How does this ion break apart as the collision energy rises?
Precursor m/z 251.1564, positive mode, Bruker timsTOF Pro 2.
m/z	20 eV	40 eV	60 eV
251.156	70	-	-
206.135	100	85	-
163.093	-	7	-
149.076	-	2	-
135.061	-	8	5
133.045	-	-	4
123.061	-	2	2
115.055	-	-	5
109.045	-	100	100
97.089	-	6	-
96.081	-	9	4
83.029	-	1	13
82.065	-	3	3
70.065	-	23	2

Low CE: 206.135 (C13H17FN+) most intense. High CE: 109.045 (C7H6F+) most intense.
ADDUCT: [M+H]+
FRAGMENTS: 206.135 C13H17FN+, 109.045 C7H6F+, 70.065 C4H8N+
FORMULA: C14H19FN2O
SMILES: NC(=O)CN1CCC(Cc2ccccc2F)CC1
